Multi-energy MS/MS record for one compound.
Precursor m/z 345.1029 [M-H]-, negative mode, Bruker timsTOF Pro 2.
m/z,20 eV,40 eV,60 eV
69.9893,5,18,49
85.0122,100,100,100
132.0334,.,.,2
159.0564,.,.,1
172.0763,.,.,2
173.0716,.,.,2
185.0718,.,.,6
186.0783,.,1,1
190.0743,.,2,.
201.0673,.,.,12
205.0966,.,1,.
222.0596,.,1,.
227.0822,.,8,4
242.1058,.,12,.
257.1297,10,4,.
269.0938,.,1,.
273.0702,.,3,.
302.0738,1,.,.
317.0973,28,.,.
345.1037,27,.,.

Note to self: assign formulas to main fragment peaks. 201.0673 C11H9N2O2-. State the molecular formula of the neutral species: C16H18N4O3S. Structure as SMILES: CCc1nnsc1C(=O)Nc1ccc(N2CCCC2=O)c(OC)c1.
